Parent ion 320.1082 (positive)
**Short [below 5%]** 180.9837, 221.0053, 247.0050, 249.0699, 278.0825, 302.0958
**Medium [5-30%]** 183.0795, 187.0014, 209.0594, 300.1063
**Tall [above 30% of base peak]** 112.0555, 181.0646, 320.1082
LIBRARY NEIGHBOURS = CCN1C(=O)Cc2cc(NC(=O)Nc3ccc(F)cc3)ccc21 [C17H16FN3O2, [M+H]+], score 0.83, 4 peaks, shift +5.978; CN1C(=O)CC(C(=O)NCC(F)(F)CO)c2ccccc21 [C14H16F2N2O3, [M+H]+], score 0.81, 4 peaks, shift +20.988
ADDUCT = [M+H]+
FORMULA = C20H14FNO2
PRECURSOR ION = C20H15FNO2+
RDBE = 14
SMILES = O=C(Cc1coc2ccc3ccccc3c12)Nc1ccccc1F
INSTRUMENT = Orbitrap ID-X
COLLISION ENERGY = 20% (normalized)
